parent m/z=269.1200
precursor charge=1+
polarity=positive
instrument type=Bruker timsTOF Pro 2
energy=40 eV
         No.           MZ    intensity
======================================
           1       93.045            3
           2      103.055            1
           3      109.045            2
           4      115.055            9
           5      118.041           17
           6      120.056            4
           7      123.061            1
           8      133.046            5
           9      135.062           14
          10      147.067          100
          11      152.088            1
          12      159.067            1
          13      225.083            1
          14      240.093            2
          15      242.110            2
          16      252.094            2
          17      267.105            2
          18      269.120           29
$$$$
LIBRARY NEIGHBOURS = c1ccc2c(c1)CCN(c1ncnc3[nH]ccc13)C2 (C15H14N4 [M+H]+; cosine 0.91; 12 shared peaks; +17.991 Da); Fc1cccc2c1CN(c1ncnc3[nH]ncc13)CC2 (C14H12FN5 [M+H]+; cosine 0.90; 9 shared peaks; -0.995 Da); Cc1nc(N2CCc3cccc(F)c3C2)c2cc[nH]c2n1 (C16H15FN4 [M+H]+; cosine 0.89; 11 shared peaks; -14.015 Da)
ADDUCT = [M+H]+
NEUTRAL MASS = 268.1124
FORMULA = C15H13FN4
DIAGNOSTIC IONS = 109.045 = fluorobenzyl
GROUPS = benzene ring, pyrimidine, aryl fluoride
SMILES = Fc1cccc2c1CN(c1ncnc3[nH]ccc13)CC2
